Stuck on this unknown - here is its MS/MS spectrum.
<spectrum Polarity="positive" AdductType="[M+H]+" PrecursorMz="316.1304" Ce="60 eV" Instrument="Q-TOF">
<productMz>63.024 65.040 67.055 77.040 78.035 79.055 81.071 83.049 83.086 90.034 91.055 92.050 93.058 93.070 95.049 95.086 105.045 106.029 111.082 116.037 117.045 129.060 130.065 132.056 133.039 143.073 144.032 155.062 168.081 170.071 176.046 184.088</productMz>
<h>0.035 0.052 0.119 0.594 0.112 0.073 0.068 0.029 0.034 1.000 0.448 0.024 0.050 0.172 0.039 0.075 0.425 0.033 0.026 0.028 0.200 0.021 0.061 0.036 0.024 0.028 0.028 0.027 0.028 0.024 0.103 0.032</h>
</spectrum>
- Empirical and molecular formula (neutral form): C16H17N3O4
- Structural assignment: O=C(Nc1cccc(-c2noc(=O)[nH]2)c1)C1(C)CC2CCC1O2
